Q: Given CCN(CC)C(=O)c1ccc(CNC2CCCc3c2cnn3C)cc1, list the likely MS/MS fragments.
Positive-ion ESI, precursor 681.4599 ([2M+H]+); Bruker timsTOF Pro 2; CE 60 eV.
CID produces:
# ≤ 5 %
163.1111 134.0612
# 5–30 %
341.2337 207.1503
# > 30 %
268.1450 135.0923
